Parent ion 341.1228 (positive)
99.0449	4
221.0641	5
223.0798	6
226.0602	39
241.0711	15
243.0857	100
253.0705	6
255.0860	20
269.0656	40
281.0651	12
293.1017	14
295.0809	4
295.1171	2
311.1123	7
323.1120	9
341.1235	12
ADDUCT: [M+H]+
NEUTRAL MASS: 340.1147
FORMULA: C15H15F3N4O2
FRAGMENTS: 269.0656 C11H8F3N4O+; 243.0857 C10H10F3N4+; 226.0602 C12H8N3O2+
GROUPS: amide; benzene ring; trifluoromethyl
NAME: N-[3-(5-methyl-1H-1,2,4-triazol-3-yl)-5-(trifluoromethyl)phenyl]oxolane-3-carboxamide
SMILES: Cc1nc(-c2cc(NC(=O)C3CCOC3)cc(C(F)(F)F)c2)n[nH]1
INSTRUMENT: Bruker timsTOF Pro 2
COLLISION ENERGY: 40 eV
CCS: 184.5
